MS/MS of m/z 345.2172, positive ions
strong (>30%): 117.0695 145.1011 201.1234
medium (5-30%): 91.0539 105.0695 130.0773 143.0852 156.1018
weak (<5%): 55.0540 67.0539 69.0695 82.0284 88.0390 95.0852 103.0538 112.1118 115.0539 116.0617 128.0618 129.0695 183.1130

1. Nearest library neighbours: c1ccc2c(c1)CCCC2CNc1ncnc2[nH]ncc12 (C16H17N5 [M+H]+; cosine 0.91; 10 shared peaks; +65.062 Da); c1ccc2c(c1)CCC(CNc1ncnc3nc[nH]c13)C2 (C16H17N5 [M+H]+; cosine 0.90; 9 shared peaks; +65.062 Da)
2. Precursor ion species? [M+H]+
3. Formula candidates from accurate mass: C20H28N2O3 (-0.2 ppm), C11H30FN6O3P (-0.5 ppm), C15H29ClN6O (+2.3 ppm), C17H29FN2O4 (-3.5 ppm); 15 CHNOPSFCl formulas within 5 ppm
4. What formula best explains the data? C20H28N2O3
5. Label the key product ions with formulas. 201.1234 C9H17N2O3+; 145.1011 C11H13+; 117.0695 C9H9+
6. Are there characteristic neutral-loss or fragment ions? 91.0539 = benzyl/tropylium
7. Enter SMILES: CC1CC(CO)CN(C(=O)C(=O)NC2CC(C)(C)c3ccccc32)C1
8. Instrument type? Orbitrap ID-X
9. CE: NCE 15/20/60 merged
